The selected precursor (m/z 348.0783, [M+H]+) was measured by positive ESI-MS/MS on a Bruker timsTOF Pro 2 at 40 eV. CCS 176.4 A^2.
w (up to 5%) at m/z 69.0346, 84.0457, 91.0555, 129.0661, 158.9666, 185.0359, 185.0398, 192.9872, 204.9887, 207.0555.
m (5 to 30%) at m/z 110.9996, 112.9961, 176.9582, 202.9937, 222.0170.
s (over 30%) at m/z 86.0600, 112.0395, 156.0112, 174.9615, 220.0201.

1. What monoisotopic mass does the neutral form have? 347.0707
2. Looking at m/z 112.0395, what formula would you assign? C5H6NO2+
3. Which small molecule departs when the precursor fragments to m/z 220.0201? C5H8N2O2
4. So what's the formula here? C13H18ClN3O4S
5. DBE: 6
6. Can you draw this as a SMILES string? NC(=O)CCCNC(=O)NCCS(=O)(=O)c1ccc(Cl)cc1
